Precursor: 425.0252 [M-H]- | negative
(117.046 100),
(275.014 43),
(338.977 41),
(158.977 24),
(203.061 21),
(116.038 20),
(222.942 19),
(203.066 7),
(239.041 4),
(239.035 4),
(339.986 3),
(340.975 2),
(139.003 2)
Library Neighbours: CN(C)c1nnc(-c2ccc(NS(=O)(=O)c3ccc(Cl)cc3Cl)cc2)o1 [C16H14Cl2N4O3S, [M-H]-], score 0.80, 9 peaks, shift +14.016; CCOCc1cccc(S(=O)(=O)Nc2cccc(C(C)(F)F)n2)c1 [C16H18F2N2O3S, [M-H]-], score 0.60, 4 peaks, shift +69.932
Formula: C17H16Cl2N4O3S
Fragments: 158.977 C7H5Cl2-, 117.046 C7H5N2-, 116.038 C7H4N2-
Smiles: Cc1c(Cl)cc(S(=O)(=O)Nc2ccc(-c3nnc(N(C)C)o3)cc2)cc1Cl
Instrument: Bruker timsTOF Pro 2
Collision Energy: 60 eV
Ccs: 202.9
